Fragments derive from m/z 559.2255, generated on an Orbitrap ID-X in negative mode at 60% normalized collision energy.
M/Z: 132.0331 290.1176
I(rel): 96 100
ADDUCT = [M+Cl]-
NEUTRAL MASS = 524.2570
FORMULA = C27H36N6O3S
CLASS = Benzenoids > Benzene and substituted derivatives > Benzenesulfonamides
GROUPS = tertiary amine; aniline nitrogen; sulfonamide; benzene ring; pyrrolidine; pyrimidine
SMILES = Cc1cnc(Nc2ccc(OCCN3CCCC3)cc2)nc1Nc1cccc(S(=O)(=O)NC(C)(C)C)c1
NAME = Fedratinib
